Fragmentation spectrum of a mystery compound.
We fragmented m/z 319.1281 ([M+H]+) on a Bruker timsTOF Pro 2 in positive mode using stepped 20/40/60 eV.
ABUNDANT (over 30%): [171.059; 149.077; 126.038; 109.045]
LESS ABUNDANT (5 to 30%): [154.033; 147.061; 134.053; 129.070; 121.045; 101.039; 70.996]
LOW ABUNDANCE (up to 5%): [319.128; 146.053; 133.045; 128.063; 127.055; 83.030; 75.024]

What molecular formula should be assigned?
C17H19FN2OS
What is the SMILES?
C(C(=O)NC1(c2ccccc2F)CCC1)c1csc(CC)n1
